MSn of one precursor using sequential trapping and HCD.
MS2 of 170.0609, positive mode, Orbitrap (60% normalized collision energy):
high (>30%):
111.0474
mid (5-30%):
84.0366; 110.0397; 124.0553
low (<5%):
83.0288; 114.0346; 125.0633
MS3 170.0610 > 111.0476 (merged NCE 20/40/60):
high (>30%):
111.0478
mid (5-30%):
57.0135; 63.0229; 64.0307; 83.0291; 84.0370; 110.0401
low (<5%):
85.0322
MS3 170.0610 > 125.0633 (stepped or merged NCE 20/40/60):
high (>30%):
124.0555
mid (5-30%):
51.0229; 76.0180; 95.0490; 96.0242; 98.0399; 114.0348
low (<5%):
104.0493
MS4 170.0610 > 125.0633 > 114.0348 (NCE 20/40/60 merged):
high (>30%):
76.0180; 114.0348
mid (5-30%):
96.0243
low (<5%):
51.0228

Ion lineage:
C8H9FNO2+ -(C2H3O2)-> C6H6FN+
C8H9FNO2+ -(CHO2)-> C7H8FN+
Adduct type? [M+H]+. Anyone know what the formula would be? C8H8FNO2. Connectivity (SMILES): O=C(O)CCc1cncc(F)c1. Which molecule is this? 3-(5-fluoropyridin-3-yl)propanoic acid.
